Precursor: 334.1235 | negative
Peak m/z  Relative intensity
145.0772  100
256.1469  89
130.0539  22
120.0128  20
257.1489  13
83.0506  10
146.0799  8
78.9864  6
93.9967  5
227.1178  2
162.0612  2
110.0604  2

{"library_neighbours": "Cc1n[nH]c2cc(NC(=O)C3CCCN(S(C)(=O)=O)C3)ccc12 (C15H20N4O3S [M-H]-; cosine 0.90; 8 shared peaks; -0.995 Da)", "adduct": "[M-H]-", "candidate_formulas": "C16H21N3O3S (+1.2 ppm), C19H17F4N (+3.2 ppm), C12H25F3NO2PS (+3.6 ppm), C10H22N7O2PS (+4.3 ppm), C9H24ClFN5O3P (+5.5 ppm); 57 CHNOPSFCl formulas within 10 ppm", "formula": "C16H21N3O3S", "precursor_ion": "C16H20N3O3S-", "fragments": "256.1469 C15H18N3O-, 145.0772 C9H9N2-, 130.0539 C8H6N2-, 120.0128 C3H6NO2S-, 93.9967 CH4NO2S-, 83.0506 C5H7O-, 78.9864 CH3O2S-", "smiles": "c1cc2ccn(C)c2cc1NC(=O)C1CCCN(S(C)(=O)=O)C1", "instrument": "Bruker timsTOF Pro 2", "collision_energy": "40 eV", "ccs": "181.2"}
